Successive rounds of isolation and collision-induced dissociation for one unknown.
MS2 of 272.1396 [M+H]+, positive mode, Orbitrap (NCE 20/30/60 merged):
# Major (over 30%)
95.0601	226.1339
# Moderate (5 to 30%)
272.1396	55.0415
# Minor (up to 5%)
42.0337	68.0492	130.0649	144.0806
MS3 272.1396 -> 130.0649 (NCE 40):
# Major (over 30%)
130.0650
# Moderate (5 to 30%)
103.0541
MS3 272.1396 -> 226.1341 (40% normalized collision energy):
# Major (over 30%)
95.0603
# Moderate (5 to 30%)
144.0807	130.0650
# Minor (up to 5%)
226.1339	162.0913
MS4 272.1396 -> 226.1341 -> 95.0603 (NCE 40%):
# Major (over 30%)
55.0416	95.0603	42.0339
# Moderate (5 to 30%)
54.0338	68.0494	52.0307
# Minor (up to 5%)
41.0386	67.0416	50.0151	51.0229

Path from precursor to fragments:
C15H18N3O2+ -(C6H10N2O2)-> C9H8N+
C15H18N3O2+ -(CH2O2)-> C14H16N3+ -(C9H9N)-> C5H7N2+
{"formula": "C15H17N3O2", "smiles": "Cn1ccc(CN2CCC(C(=O)O)c3ccccc32)n1"}
